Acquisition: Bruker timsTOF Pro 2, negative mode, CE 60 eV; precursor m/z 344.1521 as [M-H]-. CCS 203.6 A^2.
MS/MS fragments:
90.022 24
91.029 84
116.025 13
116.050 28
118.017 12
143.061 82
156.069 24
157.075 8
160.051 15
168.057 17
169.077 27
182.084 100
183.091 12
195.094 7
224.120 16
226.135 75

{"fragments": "182.084 C12H10N2-; 143.061 C9H7N2-; 91.029 C5H3N2-", "formula": "C20H19N5O", "name": "4-[2-(4-phenyl-1H-imidazol-2-yl)piperidine-1-carbonyl]-1H-pyrrole-2-carbonitrile", "smiles": "N#Cc1cc(C(=O)N2CCCCC2c2nc(-c3ccccc3)c[nH]2)c[nH]1"}
